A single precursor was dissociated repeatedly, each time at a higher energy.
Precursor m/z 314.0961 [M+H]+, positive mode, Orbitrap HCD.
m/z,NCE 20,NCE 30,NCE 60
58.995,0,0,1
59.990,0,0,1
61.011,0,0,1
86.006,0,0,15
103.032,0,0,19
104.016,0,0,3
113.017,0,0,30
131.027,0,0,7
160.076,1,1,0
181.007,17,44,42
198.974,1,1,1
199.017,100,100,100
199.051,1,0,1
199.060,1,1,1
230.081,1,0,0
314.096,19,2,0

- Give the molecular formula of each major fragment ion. 181.007 C7H5N2O2S+, 113.017 C4H5N2S+
- Anyone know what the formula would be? C16H15N3O2S
- Structure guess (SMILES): CC1Cc2ccccc2N1C(=O)c1cnc2n(c1=O)CCS2
